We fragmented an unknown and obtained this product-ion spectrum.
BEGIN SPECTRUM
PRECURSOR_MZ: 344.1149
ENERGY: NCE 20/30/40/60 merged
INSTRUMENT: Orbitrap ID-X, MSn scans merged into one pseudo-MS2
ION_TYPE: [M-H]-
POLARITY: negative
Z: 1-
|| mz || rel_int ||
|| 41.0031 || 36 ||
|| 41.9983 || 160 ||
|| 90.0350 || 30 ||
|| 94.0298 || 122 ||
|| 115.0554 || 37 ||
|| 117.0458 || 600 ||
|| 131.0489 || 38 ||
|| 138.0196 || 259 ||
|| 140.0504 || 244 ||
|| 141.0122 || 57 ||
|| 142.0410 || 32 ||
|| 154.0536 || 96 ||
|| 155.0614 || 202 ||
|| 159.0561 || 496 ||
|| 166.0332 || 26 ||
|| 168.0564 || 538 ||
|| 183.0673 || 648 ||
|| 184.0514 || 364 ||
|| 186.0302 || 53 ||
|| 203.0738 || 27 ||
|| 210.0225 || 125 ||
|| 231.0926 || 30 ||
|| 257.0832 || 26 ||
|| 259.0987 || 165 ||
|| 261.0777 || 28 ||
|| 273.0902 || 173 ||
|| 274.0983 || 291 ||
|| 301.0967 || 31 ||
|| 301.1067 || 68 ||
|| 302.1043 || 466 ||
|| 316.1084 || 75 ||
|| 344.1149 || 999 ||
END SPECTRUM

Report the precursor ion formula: C19H14N5O2-
Annotate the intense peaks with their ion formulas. 302.1043 C17H12N5O-; 259.0987 C16H11N4-; 184.0514 C10H6N3O-; 183.0673 C10H7N4-; 117.0458 C7H5N2-
Any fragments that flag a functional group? 41.9983 = cyanate
What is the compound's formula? C19H15N5O2
Equivalents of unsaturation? 15
Moieties: amide; benzene ring; pyrazole
So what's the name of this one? N-(3-{3-[3-(1H-PYRAZOL-5-YL)PHENYL]-1,2,4-OXADIAZOL-5-YL}PHENYL)ACETAMIDE
Structure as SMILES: c1cn[nH]c1-c1cccc(-c2noc(-c3cccc(NC(C)=O)c3)n2)c1
